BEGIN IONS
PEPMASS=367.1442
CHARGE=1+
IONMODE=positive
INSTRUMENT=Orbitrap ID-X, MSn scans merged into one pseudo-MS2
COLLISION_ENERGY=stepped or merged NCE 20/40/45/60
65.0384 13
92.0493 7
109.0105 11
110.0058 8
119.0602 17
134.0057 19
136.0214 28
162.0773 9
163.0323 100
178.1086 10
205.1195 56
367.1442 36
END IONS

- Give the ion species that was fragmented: [M+H]+
- Possible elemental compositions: C11H25F2N2O7P (+0.5 ppm), C17H18N8S (-1.6 ppm), C17H15FN8O (+4.5 ppm); 49 CHNOPSFCl formulas within 5 ppm
- What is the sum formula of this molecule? C17H18N8S
- Functional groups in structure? tertiary amine; piperazine; thiophene; pyrazole
- Inferred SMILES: c1csc(-c2[nH]ncc2CN2CCN(c3cnn4cnnc4c3)CC2)c1
- Compound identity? 1-{[3-(THIOPHEN-2-YL)-1H-PYRAZOL-4-YL]METHYL}-4-{[1,2,4]TRIAZOLO[4,3-B]PYRIDAZIN-7-YL}PIPERAZINE
